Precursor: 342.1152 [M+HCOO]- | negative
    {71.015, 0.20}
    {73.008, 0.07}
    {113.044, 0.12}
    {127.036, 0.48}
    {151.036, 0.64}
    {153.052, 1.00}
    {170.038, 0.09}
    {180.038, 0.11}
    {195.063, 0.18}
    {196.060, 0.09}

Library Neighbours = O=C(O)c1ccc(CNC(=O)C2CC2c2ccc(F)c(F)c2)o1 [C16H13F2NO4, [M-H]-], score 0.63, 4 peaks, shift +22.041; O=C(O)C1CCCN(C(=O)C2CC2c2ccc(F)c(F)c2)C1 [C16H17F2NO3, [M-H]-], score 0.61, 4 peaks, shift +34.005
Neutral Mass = 297.1176
Candidate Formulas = C10H18ClF2N5O (+0.7 ppm), C10H17F6NO2 (+2.2 ppm), C15H17F2NO3 (-2.2 ppm); 29 CHNOPSFCl formulas within 10 ppm
Formula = C15H17F2NO3
Precursor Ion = C16H18F2NO5-
Fragments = 153.052 C9H7F2-, 151.036 C9H5F2-, 127.036 C7H5F2-
Smiles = O=C(NCC1(O)CCOC1)C1CC1c1ccc(F)c(F)c1
Instrument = Bruker timsTOF Pro 2
Collision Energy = 60 eV
Ccs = 178.7
